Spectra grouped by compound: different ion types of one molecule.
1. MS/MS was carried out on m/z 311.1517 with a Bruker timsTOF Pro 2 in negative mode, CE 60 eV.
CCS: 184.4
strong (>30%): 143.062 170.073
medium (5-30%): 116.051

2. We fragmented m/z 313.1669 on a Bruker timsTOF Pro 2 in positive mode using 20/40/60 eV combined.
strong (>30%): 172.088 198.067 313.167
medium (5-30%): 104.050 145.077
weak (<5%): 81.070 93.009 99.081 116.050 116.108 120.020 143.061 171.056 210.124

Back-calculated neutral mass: 312.1590 from 311.1517 as [M-H]-; 312.1596 from 313.1669 as [M+H]+.
What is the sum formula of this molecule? C17H20N4O2
Assigned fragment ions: from the [M-H]- precursor, 170.073 C10H8N3-
Proposed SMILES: O=C(Nc1cnc(-c2ccccc2)nc1)NC1CCCOCC1
